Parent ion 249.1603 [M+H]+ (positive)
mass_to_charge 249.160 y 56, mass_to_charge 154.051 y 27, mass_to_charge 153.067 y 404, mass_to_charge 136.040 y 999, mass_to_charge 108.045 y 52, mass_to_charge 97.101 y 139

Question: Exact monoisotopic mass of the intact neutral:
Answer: 248.1525
Question: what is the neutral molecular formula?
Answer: C14H20N2O2
Question: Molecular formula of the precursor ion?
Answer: C14H21N2O2+
Question: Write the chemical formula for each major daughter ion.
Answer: 153.067 C7H9N2O2+, 136.040 C7H6NO2+, 97.101 C7H13+
Question: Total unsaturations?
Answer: 6
Question: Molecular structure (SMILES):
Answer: C(C)(NC(=O)c1ncoc1C1CC1)C1CCCC1
Question: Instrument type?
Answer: Bruker timsTOF Pro 2
Question: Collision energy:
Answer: 20 eV
Question: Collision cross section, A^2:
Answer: 157.7
